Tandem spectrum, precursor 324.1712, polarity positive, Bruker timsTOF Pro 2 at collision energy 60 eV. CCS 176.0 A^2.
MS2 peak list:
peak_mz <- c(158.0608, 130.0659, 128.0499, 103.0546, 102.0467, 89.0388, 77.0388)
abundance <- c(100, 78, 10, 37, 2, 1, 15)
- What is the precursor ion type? [M+H]+
- From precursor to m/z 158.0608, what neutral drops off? C9H14N2O
- Telltale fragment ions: 130.0659 = indolylmethyl (quinolinium); 77.0388 = phenyl
- Proposed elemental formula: C19H21N3O2
- Molecular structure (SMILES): COCCN(Cc1ccccn1)C(=O)c1cn(C)c2ccccc12
- Identified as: N-(2-methoxyethyl)-1-methyl-N-[(pyridin-2-yl)methyl]-1H-indole-3-carboxamide
